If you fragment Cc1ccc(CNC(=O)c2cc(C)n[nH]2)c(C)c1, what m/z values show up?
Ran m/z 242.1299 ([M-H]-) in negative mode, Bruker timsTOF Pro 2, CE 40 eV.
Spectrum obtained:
m/z 81.047 (100) / 65.016 (18) / 106.040 (6) / 124.052 (6) / 130.065 (5)
CCS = 167.3
